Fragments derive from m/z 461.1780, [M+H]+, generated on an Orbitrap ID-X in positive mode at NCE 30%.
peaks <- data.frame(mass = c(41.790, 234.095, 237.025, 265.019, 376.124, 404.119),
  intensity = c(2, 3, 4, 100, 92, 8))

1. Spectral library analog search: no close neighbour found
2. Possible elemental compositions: C20H30ClFN4O3S (-0.9 ppm), C13H29F5N6O2S2 (-1.4 ppm), C23H29ClN4O2S (+1.6 ppm); 131 CHNOPSFCl formulas within 5 ppm
3. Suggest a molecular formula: C23H29ClN4O2S
4. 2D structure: c1(C)ncc(Cl)cc1NCc1ccc(C(=O)NC(CC2CCCC2)C(=O)NC2CC2)s1
